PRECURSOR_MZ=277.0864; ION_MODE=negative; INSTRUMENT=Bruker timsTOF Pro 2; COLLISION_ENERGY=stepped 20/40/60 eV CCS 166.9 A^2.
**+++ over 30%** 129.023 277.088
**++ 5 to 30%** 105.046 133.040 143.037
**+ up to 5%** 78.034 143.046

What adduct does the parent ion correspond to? [M-H]-. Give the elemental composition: C13H15ClN4O. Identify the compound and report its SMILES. Cc1nn(CC(=O)NCc2ccncc2)c(C)c1Cl.
